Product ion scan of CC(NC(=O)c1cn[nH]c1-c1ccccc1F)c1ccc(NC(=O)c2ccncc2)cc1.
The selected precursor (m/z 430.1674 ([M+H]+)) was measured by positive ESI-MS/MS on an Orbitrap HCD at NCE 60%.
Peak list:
- "78.0335","279" C5H4N+
- "93.0695","132"
- "96.0441","69"
- "103.0538","67" C8H7+
- "106.0284","999" C6H4NO+
- "121.0645","902"
- "189.0456","131" C10H6FN2O+
- "225.1022","101" C14H13N2O+
